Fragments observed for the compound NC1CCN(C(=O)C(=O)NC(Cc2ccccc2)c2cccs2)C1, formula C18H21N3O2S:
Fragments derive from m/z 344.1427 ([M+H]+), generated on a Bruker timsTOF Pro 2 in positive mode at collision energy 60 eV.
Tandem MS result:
- m (5-30%): 103.0547; 128.0630; 141.0706; 171.0256; 172.0345
- s (30-100%): 152.0622; 153.0707; 154.0783
Ion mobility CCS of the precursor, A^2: 249.9
